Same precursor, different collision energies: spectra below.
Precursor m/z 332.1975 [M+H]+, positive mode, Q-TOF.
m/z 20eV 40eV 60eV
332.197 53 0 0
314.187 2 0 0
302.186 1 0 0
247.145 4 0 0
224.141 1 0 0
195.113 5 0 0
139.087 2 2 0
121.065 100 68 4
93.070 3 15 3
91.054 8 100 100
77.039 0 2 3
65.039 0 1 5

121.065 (C8H9O+) rules the low-energy spectrum, and 91.054 (C7H7+) rules the high-energy one.
1. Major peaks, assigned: 121.065 C8H9O+; 93.070 C7H9+; 91.054 C7H7+
2. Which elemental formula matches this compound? C18H25N3O3
3. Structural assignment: COCCn1cc(C2OCCC2NCc2ccccc2OC)cn1
